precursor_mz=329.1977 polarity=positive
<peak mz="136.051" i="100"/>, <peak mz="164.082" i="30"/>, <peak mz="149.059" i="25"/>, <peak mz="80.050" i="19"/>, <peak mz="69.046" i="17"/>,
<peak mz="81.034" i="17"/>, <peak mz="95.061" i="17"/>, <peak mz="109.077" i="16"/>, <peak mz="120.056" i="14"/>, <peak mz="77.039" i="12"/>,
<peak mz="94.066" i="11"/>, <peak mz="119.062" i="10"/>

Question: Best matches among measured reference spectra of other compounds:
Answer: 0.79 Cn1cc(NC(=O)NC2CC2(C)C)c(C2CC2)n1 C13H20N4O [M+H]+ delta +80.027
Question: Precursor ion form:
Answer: [M+H]+
Question: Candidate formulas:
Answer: C9H26FN8O2P (+1.2 ppm), C12H30Cl2N6 (-1.5 ppm), C18H24N4O2 (+1.5 ppm), C15H25FN4O3 (-2.0 ppm), C14H20N10 (+9.7 ppm); 30 CHNOPSFCl formulas within 10 ppm
Question: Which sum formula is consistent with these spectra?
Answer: C18H24N4O2
Question: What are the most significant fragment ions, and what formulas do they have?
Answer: 164.082 C8H10N3O+, 149.059 C9H9O2+, 136.051 C6H6N3O+
Question: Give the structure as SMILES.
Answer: Cn1cc(NC(=O)N2CCCCCC2c2ccco2)c(C2CC2)n1
Question: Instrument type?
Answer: Bruker timsTOF Pro 2
Question: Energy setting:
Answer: 60 eV
Question: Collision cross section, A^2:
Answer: 183.0
